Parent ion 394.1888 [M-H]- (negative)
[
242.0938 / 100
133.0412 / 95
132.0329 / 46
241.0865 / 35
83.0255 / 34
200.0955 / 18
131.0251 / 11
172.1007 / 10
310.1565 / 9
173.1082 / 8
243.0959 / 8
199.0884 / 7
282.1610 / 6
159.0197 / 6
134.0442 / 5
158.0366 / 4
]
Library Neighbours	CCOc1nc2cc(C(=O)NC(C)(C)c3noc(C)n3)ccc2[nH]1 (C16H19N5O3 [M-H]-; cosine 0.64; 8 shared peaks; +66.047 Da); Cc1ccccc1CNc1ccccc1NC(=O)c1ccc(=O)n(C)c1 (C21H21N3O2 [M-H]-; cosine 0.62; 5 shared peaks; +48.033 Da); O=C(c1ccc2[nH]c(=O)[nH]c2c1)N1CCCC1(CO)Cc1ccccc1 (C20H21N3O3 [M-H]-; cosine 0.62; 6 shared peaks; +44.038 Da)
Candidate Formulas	C15H30ClF4N3O2 (-0.5 ppm), C21H25N5O3 (+0.9 ppm), C16H34ClN5S2 (+4.2 ppm), C19H35Cl2NO3 (-8.4 ppm); 62 CHNOPSFCl formulas within 10 ppm
Formula	C21H25N5O3
Fragments	310.1565 C18H20N3O2-; 242.0938 C13H12N3O2-; 199.0884 C12H11N2O-; 173.1082 C11H13N2-; 172.1007 C11H12N2-; 133.0412 C7H5N2O-; 131.0251 C7H3N2O-; 83.0255 C3H3N2O-
Smiles	Cc1nc(C2(NC(=O)c3ccc4c(c3)[nH]c(=O)n4C3CCCC3)CCCC2)no1
Instrument	Bruker timsTOF Pro 2
Collision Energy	60 eV
Ccs	211.3
